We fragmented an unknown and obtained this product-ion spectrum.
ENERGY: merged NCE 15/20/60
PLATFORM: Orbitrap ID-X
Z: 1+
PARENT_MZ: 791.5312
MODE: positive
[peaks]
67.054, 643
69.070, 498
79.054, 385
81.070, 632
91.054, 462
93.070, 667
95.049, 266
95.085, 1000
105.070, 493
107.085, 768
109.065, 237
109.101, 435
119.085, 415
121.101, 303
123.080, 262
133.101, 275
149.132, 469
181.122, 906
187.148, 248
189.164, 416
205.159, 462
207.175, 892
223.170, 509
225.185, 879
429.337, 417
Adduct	[M+H]+
Formula	C45H74O11
Smiles	CCC1C=CC=CCC(C)C(O)C(C)(O)C(=O)C(C)C(O)C(C)C(=O)C(C)C(O)C(C)C=CC(=O)OC2C(C)C(CC1)OC1(CCC(C)C(CC(C)O)O1)C2C
Name	Oligomycin A
Main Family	Streptomycetaceae
